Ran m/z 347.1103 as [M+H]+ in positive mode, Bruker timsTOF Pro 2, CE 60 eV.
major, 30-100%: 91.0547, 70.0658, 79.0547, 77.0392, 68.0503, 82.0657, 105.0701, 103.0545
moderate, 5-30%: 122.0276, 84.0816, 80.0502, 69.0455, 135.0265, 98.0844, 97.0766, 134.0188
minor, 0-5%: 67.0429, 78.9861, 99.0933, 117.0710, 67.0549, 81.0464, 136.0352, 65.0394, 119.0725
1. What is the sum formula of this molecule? C14H22N2O4S2
2. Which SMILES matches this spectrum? CCc1ccccc1S(=O)(=O)N(CCNS(C)(=O)=O)C1CC1
